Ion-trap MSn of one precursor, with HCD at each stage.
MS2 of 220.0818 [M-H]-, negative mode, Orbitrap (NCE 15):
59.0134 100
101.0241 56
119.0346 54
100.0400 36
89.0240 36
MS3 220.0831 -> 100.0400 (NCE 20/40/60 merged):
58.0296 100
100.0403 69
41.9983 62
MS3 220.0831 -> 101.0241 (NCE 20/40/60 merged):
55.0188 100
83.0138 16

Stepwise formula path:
C8H14NO6- -(C4H8O4)-> C4H6NO2-
C8H14NO6- -(C4H9NO3)-> C4H5O3-
{"formula": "C8H15NO6", "np_class": "Carbohydrates > Aminosugars and aminoglycosides", "smiles": "CC(=O)NC1C(O)OC(CO)C(O)C1O"}
